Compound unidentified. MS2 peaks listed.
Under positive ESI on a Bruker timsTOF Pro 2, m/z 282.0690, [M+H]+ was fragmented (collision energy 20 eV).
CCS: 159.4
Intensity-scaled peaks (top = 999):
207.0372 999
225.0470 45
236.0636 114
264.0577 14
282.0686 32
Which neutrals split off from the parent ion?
CH2O2 (formic acid (or H2O + CO)) to 236.0636, C2H5NO2 (glycine) to 207.0372
Proposed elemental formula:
C12H9F2N3O3
Structure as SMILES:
O=C(O)CNC(=O)c1ccn(-c2c(F)cccc2F)n1
